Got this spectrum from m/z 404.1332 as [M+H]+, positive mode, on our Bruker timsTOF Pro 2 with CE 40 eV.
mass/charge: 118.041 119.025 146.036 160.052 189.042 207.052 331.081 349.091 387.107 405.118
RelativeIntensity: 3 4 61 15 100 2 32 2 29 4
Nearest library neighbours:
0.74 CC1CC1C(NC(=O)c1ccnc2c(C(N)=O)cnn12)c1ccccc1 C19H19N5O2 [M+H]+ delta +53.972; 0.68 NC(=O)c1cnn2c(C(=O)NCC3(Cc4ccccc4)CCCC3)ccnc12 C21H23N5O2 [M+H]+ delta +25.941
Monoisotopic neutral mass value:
403.1256
Formula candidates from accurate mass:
C19H16F3N5O2 (+0.8 ppm), C22H23F2NS2 (+4.8 ppm), C14H19F2N7O3S (+5.2 ppm), C19H22ClN5OS (+6.4 ppm), C18H22N5O2PS (+6.8 ppm); 146 CHNOPSFCl formulas within 10 ppm
Chemical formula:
C19H16F3N5O2
What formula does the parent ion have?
C19H17F3N5O2+
Assigned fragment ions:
387.107 C19H14F3N4O2+; 331.081 C16H10F3N4O+; 189.042 C8H5N4O2+
Molecular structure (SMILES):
NC(=O)c1cnn2c(C(=O)NC3(c4cccc(C(F)(F)F)c4)CCC3)ccnc12
